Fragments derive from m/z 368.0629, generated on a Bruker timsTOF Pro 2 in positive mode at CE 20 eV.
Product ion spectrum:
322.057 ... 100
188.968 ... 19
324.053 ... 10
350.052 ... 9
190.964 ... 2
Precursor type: [M+H]+
Which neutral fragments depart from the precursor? H2O (water) to 350.052, CH2O2 (formic acid (or H2O + CO)) to 322.057
So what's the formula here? C16H17NO5S2
What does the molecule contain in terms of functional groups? carboxylic acid, amide, benzene ring, thiophene
Structure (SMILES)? CC(CNC(=O)c1ccc(S(C)(=O)=O)s1)(C(=O)O)c1ccccc1
